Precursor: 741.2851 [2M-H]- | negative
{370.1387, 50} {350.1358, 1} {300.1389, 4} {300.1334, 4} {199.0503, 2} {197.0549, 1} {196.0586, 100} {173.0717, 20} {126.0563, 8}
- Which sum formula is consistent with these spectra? C17H20F3N3O3
- Major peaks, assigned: 370.1387 C17H19F3N3O3-; 300.1334 C14H17F3N3O-; 196.0586 C7H9F3NO2-; 173.0717 C10H9N2O-; 126.0563 C6H8NO2-
- Any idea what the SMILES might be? C(O)(C(NC(=O)NCc1cc(=O)[nH]c2ccccc12)C(C)C)C(F)(F)F
- MS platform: Bruker timsTOF Pro 2
- Energy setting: 40 eV
- Collision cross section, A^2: 248.6
